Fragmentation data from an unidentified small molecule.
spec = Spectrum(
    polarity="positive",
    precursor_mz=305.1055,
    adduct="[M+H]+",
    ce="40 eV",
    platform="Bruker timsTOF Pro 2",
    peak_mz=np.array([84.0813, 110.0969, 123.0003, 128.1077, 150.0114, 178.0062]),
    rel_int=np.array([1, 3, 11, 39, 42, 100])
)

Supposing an [M+H]+ ion, M works out to 305.1055 - 1.0073 = 304.0982 Da.
Candidates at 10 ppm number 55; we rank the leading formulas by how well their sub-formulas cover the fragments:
C16H17ClN2O2 +1.2 ppm, 100%
C15H17N2O3P +1.8 ppm, 100%
C14H13FN4O3 +3.5 ppm, 100%
C12H15F3N4S +4.2 ppm, 100%
C10H12N10S +5.0 ppm, 100%
Product-ion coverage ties C16H17ClN2O2 with C10H12N10S; formula assigned as C16H17ClN2O2 (+1.2 ppm, RDBE 9).
Fragment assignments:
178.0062 C9H5ClNO+, loss of C7H13NO
150.0114 C8H5ClN+, loss of C8H13NO2
128.1077 C7H14NO+, loss of C9H4ClNO
Correct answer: O=C(c1[nH]c2ccccc2c1Cl)N1CCOC2CCCC21 with formula C16H17ClN2O2
